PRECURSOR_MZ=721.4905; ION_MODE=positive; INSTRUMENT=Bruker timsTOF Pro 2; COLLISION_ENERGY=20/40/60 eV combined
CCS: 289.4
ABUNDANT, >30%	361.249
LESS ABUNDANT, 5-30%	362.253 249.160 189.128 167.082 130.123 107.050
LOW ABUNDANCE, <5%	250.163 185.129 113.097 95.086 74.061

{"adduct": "[2M+H]+", "formula": "C21H32N2O3", "precursor_ion": "C42H65N4O6+", "fragments": "361.249 C21H33N2O3+, 249.160 C14H21N2O2+, 189.128 C13H17O+, 130.123 C7H16NO+, 107.050 C7H7O+", "groups": "urea, benzene ring", "smiles": "O1CCC(NC(=O)NCc2ccc(OC3CCCCC3)cc2)CC1(C)C"}
